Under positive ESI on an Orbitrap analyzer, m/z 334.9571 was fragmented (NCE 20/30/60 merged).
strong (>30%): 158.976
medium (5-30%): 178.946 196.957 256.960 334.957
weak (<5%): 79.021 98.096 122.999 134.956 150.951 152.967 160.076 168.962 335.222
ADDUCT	[M+H]+
NEUTRAL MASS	333.9501
PRECURSOR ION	C12H10Cl3N2OS+
FORMULA	C12H9Cl3N2OS
GROUPS	benzene ring, thiazole, aryl chloride
SMILES	O=C(CCl)N=c1sccn1Cc1ccc(Cl)cc1Cl
